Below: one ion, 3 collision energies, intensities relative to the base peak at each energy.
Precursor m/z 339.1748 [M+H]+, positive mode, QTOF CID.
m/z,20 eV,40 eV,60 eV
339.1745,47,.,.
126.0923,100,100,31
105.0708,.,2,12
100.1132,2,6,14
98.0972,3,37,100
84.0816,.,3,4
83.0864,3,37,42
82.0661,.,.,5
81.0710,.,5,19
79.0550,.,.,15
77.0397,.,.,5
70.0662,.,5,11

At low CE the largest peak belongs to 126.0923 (C7H12NO+); by high CE, 98.0972 (C6H12N+) is largest.
fragments: 126.0923 C7H12NO+; 105.0708 C8H9+; 100.1132 C6H14N+; 98.0972 C6H12N+; 83.0864 C6H11+; 81.0710 C6H9+; 79.0550 C6H7+; 70.0662 C4H8N+
formula: C17H26N2O3S
smiles: O=C(NCCS(=O)(=O)CCc1ccccc1)N1CCCCCC1
